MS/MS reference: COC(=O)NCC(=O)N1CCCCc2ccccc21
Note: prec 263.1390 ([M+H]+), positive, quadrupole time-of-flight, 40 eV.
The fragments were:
intermediate (5 to 30%):
147.1048 / 132.0450 / 146.0605
dominant (over 30%):
106.0658 / 118.0657 / 148.1125 / 88.0395 / 160.1123
Ion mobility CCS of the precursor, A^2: 156.8
